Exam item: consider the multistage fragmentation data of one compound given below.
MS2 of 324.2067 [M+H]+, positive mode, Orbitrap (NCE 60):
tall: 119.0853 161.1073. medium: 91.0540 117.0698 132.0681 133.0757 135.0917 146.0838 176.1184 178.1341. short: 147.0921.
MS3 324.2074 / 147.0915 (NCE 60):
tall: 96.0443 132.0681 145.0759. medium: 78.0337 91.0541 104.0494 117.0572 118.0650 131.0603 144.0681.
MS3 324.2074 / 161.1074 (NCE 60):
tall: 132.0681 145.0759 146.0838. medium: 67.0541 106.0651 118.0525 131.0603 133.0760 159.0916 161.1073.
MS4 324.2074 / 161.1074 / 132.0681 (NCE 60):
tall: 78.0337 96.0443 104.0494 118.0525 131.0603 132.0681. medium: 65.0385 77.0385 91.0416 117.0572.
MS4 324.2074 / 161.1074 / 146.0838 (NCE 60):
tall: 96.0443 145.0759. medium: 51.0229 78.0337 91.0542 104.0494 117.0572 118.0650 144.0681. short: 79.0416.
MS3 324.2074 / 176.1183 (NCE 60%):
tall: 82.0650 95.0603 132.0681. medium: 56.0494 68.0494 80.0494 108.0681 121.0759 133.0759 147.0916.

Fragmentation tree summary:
C20H26N3O+, minus C11H15NO gives C9H11N2+
C20H26N3O+, minus C10H13NO gives C10H13N2+, minus C2H5 gives C8H8N2+
C20H26N3O+, minus C10H13NO gives C10H13N2+, minus CH3 gives C9H10N2+
C20H26N3O+, minus C10H12O gives C10H14N3+
1. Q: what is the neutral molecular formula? C20H25N3O
2. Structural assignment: CCc1ccc(CC(=O)N2CCC(c3nccc(C)n3)CC2)cc1
3. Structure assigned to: 2-(4-ethylphenyl)-1-[4-(4-methylpyrimidin-2-yl)piperidin-1-yl]ethan-1-one
